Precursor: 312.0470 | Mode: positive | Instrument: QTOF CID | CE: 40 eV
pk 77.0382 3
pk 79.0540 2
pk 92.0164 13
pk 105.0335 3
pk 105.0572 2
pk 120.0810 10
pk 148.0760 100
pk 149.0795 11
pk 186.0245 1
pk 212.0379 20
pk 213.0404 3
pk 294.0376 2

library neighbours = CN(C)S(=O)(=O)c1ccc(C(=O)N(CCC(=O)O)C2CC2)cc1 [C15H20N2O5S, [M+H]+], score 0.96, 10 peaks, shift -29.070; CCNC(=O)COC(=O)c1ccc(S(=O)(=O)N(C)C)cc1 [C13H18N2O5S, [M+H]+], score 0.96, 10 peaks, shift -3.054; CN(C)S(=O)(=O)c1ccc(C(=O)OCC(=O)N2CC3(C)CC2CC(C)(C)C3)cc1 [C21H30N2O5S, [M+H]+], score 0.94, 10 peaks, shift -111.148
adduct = [M+H]+
formula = C12H13N3O3S2
diagnostic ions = 105.0335 = benzoyl, 77.0382 = phenyl
name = 4-(dimethylsulfamoyl)-N-(1,3-thiazol-2-yl)benzamide
smiles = C(=O)(Nc1nccs1)c1ccc(S(=O)(=O)N(C)C)cc1
